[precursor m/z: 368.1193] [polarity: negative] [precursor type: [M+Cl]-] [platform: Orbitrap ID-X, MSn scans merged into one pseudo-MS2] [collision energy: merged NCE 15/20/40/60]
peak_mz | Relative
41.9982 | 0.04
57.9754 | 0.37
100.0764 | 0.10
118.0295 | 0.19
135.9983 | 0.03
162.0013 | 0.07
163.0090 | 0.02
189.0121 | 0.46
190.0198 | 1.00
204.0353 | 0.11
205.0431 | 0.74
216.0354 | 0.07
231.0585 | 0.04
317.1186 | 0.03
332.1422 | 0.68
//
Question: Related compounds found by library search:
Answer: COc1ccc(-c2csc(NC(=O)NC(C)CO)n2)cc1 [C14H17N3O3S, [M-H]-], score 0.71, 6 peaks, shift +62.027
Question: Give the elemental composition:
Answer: C17H23N3O2S
Question: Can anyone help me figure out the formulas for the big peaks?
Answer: 332.1422 C17H22N3O2S-; 189.0121 C9H5N2OS-; 100.0764 C5H10NO-
Question: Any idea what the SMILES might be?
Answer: COc1ccc(-c2cnc(SCCNC(=O)C(C)(C)C)[nH]2)cc1
